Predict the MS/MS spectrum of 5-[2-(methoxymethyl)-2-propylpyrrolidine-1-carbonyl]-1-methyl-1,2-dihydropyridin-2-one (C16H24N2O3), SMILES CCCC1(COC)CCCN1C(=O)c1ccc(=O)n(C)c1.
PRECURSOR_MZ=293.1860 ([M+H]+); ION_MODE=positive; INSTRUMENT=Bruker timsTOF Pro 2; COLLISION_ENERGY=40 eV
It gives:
95.014 5
108.045 7 C6H6NO+
109.053 8 C6H7NO+
110.061 4 C6H8NO+
112.114 3 C7H14N+
113.097 3 C7H13O+
123.068 6 C7H9NO+
136.040 100 C7H6NO2+
138.056 28 C7H8NO2+
165.067 3 C8H9N2O2+
249.124 22 C13H17N2O3+
293.187 7 C16H25N2O3+
CCS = 175.1
